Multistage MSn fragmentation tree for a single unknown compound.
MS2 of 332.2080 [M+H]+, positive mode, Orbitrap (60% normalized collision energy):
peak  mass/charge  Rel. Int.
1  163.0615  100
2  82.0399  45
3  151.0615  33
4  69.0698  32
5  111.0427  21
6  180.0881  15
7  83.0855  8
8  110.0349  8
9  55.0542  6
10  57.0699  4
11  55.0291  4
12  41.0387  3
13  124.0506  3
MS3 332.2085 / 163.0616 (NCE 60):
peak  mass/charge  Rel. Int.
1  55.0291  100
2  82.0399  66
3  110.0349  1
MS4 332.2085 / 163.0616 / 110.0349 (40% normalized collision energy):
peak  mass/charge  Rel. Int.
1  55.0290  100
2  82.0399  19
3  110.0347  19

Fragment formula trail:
C17H26N5O2+, minus C10H19NO gives C7H7N4O+, minus C3H3N gives C4H4N3O+
{"formula": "C17H25N5O2", "smiles": "C(C)(C)C1CCC(C(=O)NCCc2nnc3c(=O)[nH]ccn23)CC1"}
